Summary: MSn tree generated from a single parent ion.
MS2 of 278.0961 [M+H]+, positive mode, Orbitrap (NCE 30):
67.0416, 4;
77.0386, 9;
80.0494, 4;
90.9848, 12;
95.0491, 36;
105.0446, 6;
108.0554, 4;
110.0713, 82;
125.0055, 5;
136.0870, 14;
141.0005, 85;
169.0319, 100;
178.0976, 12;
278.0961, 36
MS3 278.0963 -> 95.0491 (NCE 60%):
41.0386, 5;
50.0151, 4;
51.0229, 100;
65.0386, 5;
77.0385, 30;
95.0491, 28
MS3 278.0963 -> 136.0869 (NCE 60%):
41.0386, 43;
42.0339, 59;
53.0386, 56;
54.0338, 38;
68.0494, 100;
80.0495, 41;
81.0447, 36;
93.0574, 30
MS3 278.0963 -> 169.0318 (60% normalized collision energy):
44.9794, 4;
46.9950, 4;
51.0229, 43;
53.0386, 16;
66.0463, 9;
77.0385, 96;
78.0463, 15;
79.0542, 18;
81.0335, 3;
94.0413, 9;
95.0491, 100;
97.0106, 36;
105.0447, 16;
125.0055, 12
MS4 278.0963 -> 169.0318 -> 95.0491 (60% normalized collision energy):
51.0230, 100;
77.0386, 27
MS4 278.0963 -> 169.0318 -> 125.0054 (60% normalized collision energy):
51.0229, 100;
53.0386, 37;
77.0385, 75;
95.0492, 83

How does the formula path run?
C13H16N3O2S+ -(C6H6O2S)-> C7H10N3+
C13H16N3O2S+ -(C5H7N3)-> C8H9O2S+ -(C2H4O)-> C6H5OS+
- Write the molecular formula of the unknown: C13H15N3O2S
- Assigned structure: O=S(=O)(CCn1cc(C2CC2)nn1)c1ccccc1
